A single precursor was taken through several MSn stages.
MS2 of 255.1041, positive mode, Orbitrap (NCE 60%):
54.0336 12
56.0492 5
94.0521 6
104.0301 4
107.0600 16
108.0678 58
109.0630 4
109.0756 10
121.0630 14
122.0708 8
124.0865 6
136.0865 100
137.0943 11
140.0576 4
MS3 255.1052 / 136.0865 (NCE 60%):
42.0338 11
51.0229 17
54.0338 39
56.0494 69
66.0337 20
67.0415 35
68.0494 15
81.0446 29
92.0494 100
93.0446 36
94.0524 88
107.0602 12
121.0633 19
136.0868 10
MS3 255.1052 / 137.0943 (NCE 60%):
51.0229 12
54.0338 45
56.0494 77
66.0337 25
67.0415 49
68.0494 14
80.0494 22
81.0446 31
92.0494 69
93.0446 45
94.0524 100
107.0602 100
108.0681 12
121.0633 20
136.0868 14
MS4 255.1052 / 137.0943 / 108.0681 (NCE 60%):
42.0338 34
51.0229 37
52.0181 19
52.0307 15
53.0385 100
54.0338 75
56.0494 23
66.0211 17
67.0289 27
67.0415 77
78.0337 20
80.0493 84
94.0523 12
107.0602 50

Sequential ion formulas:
C11H13F2N4O+, minus C4H3F2NO gives C7H10N3+
C11H13F2N4O+, minus C4H2F2NO gives C7H11N3+, minus CH3N gives C6H8N2+
Q: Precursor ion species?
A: [M+H]+
Q: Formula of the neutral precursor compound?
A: C11H12F2N4O
Q: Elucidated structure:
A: CCc1cc(NCc2cc(C(F)F)on2)ncn1
